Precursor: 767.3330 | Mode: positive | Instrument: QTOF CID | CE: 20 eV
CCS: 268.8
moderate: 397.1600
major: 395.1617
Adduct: [2M+Na]+
Formula: C20H25ClN4O
